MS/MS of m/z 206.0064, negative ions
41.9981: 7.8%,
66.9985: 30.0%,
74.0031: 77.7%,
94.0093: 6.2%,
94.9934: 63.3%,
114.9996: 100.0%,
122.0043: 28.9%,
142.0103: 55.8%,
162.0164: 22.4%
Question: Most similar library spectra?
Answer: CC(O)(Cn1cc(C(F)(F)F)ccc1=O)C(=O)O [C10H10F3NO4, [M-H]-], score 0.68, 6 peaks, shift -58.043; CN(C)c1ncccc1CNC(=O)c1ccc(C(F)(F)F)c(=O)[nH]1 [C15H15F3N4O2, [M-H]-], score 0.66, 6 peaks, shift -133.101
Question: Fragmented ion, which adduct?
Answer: [M-H]-
Question: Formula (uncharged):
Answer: C7H4F3NO3
Question: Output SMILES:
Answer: O=C(O)c1cc(C(F)(F)F)c[nH]c1=O
Question: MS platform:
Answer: Orbitrap ID-X
Question: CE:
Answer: NCE 60%
